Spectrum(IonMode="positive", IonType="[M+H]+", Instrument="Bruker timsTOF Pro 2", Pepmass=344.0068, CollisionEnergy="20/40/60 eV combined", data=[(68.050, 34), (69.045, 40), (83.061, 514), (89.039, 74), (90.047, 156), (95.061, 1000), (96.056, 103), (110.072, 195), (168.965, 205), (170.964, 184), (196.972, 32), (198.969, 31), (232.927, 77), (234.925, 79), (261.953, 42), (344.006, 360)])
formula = C12H14BrN3O2S
precursor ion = C12H15BrN3O2S+
fragments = 232.927 C7H6BrO2S+, 168.965 C7H6Br+, 110.072 C5H8N3+, 96.056 C4H6N3+, 95.061 C5H7N2+, 90.047 C7H6+, 89.039 C7H5+, 83.061 C4H7N2+
smiles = c1(CNS(=O)(=O)c2cc(C)ccc2Br)cnn(C)c1
name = 2-bromo-5-methyl-N-[(1-methyl-1H-pyrazol-4-yl)methyl]benzene-1-sulfonamide
